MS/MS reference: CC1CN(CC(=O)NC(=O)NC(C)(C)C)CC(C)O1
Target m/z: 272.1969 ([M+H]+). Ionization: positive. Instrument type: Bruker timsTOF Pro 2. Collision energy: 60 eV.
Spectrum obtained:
128.107 (999)
110.097 (526)
98.097 (143)
86.060 (168)
85.089 (183)
84.081 (334)
71.073 (246)
70.065 (907)
CCS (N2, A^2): 169.8
